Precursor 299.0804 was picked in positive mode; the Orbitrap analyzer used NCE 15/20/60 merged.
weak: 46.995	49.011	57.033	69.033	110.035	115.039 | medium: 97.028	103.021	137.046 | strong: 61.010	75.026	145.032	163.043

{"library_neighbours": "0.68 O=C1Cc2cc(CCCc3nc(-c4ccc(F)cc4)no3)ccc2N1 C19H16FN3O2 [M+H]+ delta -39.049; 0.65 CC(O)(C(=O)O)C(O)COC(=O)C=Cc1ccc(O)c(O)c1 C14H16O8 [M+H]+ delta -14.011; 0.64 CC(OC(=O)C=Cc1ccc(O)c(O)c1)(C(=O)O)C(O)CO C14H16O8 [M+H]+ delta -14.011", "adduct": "[M+H]+", "candidate_formulas": "C11H14N4O4S (-1.5 ppm), C19H10N2O2 (-3.7 ppm), C11H12ClFN6O (-4.7 ppm); 27 CHNOPSFCl formulas within 5 ppm", "formula": "C11H14N4O4S", "fragments": "163.043 C6H11O3S+, 145.032 C6H9O2S+, 137.046 C5H5N4O+, 103.021 C4H7OS+, 97.028 C5H5O2+, 75.026 C3H7S+, 61.010 C2H5S+", "class": "5-deoxyribonucleosides / 5-deoxy-5-thionucleosides", "name": "5'-Methylthioinosine", "smiles": "C1(O)C(O)C(CSC)OC1n1cnc2c(=O)nc[nH]c21"}
